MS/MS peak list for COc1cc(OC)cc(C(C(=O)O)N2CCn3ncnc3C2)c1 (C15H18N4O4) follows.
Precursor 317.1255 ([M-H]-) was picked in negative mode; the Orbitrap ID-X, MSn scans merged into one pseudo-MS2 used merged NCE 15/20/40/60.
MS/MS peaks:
Large (30-100%) | 82.0406 [C3H4N3-]
Medium (5-30%) | 94.0411 [C4H4N3-], 273.1356 [C14H17N4O2-]
Small (0-5%) | 41.0142, 81.0331 [C3H3N3-], 121.0519 [C5H5N4-], 245.1043 [C12H13N4O2-]
